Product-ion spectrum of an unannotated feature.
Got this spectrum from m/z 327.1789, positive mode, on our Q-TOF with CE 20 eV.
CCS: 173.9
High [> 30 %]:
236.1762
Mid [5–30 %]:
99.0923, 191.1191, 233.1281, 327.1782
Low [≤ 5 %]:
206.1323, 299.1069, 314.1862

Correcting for [M+Na]+, the parent compound comes out at 327.1789 - 22.9892 = 304.1897 Da.
Accurate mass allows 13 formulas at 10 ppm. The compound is C16H24N4O2 (-0.8 ppm, 7 rings plus double bonds).
Top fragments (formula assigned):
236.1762 C13H22N3O+, loss of C3H2NNaO
191.1191 C11H15N2O+, loss of C5H9N2NaO
99.0923 C5H11N2+, loss of C11H13N2NaO2
Our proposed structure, O=C(NCC1CC=CCC1)N1CCN(Cc2ccon2)CC1, matches the formula C16H24N4O2.
Can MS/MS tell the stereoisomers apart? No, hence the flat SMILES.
